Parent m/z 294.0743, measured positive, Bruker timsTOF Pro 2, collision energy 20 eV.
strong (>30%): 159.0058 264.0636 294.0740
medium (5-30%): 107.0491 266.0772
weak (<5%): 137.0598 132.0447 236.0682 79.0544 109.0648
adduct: [M+H-H2O]+
fragments: 266.0772 C14H11F3NO+, 264.0636 C14H9F3NO+, 159.0058 C7H2F3O+, 137.0598 C8H9O2+, 107.0491 C7H7O+
neutral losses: CO (carbon monoxide) to 266.0772, CH2O (formaldehyde) to 264.0636
formula: C15H12F3NO3
rdbe: 9
smiles: COc1ccc(NC(=O)c2c(F)ccc(F)c2F)cc1CO
